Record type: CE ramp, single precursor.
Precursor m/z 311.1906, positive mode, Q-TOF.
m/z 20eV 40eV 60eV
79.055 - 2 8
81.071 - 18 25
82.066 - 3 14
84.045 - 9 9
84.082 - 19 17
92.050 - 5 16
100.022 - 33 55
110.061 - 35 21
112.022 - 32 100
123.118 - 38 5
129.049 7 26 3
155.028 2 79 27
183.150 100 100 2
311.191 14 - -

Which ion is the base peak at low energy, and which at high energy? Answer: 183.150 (C10H19N2O+) and 112.022 (C5H6NS+), respectively.
- Name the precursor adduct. [M+H]+
- Fragment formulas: 183.150 C10H19N2O+; 155.028 C6H7N2OS+; 129.049 C5H9N2S+; 123.118 C9H15+; 112.022 C5H6NS+; 110.061 C6H8NO+; 100.022 C4H6NS+; 92.050 C6H6N+
- Write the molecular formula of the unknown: C15H26N4OS
- Identify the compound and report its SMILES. CC1(C)CC(NC(=O)NCCc2nccs2)CC(C)(C)N1
- Best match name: 1-(2,2,6,6-tetramethylpiperidin-4-yl)-3-[2-(1,3-thiazol-2-yl)ethyl]urea
